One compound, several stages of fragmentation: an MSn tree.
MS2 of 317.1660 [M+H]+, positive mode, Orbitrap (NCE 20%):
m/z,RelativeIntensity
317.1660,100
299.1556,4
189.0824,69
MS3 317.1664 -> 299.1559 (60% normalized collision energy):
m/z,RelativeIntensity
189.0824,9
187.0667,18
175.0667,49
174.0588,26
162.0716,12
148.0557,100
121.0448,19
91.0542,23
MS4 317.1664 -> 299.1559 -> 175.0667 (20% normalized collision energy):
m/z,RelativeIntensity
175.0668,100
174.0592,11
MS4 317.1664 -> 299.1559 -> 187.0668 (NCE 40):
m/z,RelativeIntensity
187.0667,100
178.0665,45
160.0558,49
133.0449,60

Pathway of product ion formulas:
C18H22FN2O2+ -(H2O)-> C18H20FN2O+ -(C8H12O)-> C10H8FN2+
C18H22FN2O2+ -(H2O)-> C18H20FN2O+ -(C7H12O)-> C11H8FN2+
Question: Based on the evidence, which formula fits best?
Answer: C18H21FN2O2
Question: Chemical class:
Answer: Organoheterocyclic compounds > Isoindoles and derivatives > Isoindoles
Question: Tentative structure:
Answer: OC1CCC(C(O)CC2c3c(F)cccc3-c3cncn32)CC1
